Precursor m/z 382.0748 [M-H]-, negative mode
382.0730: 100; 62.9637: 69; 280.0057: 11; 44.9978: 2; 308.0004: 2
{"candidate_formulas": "C13H12ClF2N9O (-0.2 ppm), C15H24Cl2NO4P (+0.2 ppm), C13H19F6NOS2 (+2.2 ppm), C11H17F4NO9 (-4.9 ppm); 81 CHNOPSFCl formulas within 5 ppm", "formula": "C15H24Cl2NO4P", "precursor_ion": "C15H23Cl2NO4P-", "class": "Benzenoids > Benzene and substituted derivatives > Halobenzenes", "groups": "secondary amine; benzene ring; aryl chloride", "smiles": "CCOC(OCC)P(=O)(O)CCCNCc1ccc(Cl)c(Cl)c1", "instrument": "Orbitrap ID-X, MSn scans merged into one pseudo-MS2", "collision_energy": "merged NCE 20/40/45/60"}
